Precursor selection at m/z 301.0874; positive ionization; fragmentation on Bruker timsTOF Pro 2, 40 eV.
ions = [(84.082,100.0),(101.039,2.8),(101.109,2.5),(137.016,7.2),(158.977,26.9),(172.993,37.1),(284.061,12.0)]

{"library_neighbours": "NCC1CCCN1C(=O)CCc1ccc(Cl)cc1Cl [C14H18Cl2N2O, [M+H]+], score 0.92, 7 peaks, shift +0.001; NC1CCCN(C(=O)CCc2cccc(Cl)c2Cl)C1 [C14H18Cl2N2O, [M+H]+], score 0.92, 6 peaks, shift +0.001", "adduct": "[M+H]+", "neutral_mass": "300.0796", "formula": "C14H18Cl2N2O", "fragments": "284.061 C14H16Cl2NO+, 172.993 C8H7Cl2+, 158.977 C7H5Cl2+, 137.016 C8H6Cl+, 84.082 C5H10N+", "smiles": "O=C(CCc1ccc(Cl)cc1Cl)NC1CCCNC1"}
